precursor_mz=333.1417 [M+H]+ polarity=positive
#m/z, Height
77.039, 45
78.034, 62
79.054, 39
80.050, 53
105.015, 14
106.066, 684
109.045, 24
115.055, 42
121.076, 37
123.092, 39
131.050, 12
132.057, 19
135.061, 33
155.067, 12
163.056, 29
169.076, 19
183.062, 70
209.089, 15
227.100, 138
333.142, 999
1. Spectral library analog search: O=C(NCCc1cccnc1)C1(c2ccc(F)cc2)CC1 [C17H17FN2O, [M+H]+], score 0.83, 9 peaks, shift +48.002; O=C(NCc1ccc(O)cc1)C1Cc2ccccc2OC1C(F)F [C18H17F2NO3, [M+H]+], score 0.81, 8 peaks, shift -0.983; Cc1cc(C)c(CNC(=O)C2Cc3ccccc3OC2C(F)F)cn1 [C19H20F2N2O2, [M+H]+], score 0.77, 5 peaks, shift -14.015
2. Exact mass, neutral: 332.1336
3. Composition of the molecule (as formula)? C18H18F2N2O2
4. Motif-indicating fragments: 77.039 = phenyl
5. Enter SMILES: CC(NC(=O)C1Cc2ccccc2OC1C(F)F)c1cccnc1
6. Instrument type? Bruker timsTOF Pro 2
7. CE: stepped 20/40/60 eV
8. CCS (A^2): 174.3
